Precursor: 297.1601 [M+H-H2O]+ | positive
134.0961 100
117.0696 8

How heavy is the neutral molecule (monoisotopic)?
314.1630
Molecular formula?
C18H22N2O3
Elemental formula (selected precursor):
C18H21N2O2+
Assign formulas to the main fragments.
134.0961 C9H12N+; 117.0696 C9H9+
Single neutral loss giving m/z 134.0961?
C9H9NO2
What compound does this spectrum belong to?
1-(4-ethoxyphenyl)-3-(2-hydroxy-2-phenylpropyl)urea
SMILES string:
c1(OCC)ccc(NC(=O)NCC(C)(O)c2ccccc2)cc1
Instrument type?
Orbitrap ID-X
CE:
30% (normalized)
